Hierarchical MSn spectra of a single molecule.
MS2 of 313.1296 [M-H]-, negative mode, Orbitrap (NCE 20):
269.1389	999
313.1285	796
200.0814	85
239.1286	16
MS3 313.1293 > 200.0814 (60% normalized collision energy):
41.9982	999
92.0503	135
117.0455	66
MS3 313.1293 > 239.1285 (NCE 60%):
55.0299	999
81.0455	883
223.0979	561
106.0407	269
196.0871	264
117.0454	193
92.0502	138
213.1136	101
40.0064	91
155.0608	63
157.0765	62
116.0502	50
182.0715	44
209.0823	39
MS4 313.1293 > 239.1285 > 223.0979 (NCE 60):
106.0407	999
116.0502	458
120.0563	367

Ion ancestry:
C16H17N4O3- -(C5H7NO2)-> C11H10N3O-
C16H17N4O3- -(C2H2O3)-> C14H15N4- -(CH4)-> C13H11N4-
Question: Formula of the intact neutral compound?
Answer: C16H18N4O3
Question: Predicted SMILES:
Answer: Cc1cc(Nc2ccccc2C(=O)O)nc(N2CCOCC2)n1
Question: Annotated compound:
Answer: 2-((6-Methyl-2-morpholin-4-ylpyrimidin-4-yl)amino)benzoic acid
